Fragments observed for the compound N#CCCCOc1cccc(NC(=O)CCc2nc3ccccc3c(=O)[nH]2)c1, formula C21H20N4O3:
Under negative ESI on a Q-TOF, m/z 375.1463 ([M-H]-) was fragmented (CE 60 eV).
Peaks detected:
mz:107.0383 ab:13; mz:108.0463 ab:32; mz:169.0413 ab:2;
mz:171.0569 ab:100; mz:199.0518 ab:2
